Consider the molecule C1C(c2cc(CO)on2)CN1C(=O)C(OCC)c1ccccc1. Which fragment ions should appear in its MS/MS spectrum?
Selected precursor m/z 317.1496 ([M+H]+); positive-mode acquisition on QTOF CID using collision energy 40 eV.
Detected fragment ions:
strong (>30%): 91.0546 [C7H7+] 243.1131 [C14H15N2O2+]
medium (5-30%): 118.0657 [C8H8N+] 144.0809 [C10H10N+] 104.0500 [C7H6N+] 117.0659
weak (<5%): 80.0502 [C5H6N+] 156.0812 [C11H10N+]
CCS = 258.5
